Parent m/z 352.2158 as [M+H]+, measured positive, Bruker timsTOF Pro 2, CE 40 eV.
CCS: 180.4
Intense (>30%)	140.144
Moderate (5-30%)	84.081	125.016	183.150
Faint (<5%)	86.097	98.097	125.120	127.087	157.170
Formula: C19H30ClN3O
Smiles: CC(C)CN1CCC(NC(=O)NC(C)Cc2cccc(Cl)c2)CC1
